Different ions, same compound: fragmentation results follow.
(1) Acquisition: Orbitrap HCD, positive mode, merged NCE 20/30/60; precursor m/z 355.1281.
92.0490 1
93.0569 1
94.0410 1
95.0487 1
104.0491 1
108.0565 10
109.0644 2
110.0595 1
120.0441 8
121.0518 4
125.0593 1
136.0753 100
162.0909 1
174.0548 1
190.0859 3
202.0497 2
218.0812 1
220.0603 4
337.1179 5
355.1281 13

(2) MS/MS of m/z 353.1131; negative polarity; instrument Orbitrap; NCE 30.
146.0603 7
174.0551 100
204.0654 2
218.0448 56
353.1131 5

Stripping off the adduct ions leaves 354.1208 from 355.1281 as [M+H]+, 354.1204 from 353.1131 as [M-H]-.
Formula	C19H18N2O5
Fragments	from the [M-H]- precursor, 218.0448 C11H8NO4-, 174.0551 C10H8NO2-, 146.0603 C9H8NO-
Name	3-({[1-(3-methoxyphenyl)-5-oxo-3-pyrrolidinyl]carbonyl}amino)benzoic acid
Smiles	COc1cccc(N2CC(C(=O)Nc3cccc(C(=O)O)c3)CC2=O)c1
